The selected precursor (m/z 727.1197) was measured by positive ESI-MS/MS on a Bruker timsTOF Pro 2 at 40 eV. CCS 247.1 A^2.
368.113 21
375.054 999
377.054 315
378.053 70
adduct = [2M+Na]+
formula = C16H17ClN2O3S
